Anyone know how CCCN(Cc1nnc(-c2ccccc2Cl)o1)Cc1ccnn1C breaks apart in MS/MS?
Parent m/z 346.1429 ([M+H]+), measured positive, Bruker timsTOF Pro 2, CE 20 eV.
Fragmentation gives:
+++, above 30% of base peak	95.061
++, 5-30%	166.135 275.070
CCS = 179.9
